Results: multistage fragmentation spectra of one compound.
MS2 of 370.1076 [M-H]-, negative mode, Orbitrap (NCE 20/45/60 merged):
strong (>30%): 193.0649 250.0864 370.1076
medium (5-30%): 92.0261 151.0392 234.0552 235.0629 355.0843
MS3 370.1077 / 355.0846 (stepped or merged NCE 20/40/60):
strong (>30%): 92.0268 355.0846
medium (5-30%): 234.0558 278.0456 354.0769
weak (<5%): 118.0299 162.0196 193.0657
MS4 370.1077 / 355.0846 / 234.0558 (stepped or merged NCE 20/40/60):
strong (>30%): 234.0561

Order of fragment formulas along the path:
C23H16NO4-, minus CH3 gives C22H13NO4-, minus C7H5O2 gives C15H8NO2-
1. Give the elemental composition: C23H17NO4
2. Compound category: Phenylpropanoids and polyketides > Isoflavonoids
3. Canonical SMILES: COc1cccc(C(=O)Nc2oc3ccccc3c(=O)c2-c2ccccc2)c1
